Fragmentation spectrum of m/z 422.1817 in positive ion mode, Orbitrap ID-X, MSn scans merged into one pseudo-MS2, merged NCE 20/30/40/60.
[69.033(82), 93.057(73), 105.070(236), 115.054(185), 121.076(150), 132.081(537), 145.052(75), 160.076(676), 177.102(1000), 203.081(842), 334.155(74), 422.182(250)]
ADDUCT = [M+H]+
FORMULA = C22H23N5O4
FRAGMENTS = 203.081 C11H11N2O2+; 177.102 C10H13N2O+; 160.076 C10H10NO+; 132.081 C9H10N+; 105.070 C8H9+
SMILES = c1(CNC(=O)Nc2ccc(N3CCCC3=O)cc2)ccc(C2(C)NC(=O)NC2=O)cc1
